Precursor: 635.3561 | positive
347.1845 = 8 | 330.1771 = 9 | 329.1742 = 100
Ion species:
[2M+Na]+
Mass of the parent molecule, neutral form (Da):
306.1844
Elemental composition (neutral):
C19H22N4
MS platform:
Bruker timsTOF Pro 2
Collision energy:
20 eV
Collision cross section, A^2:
300.7
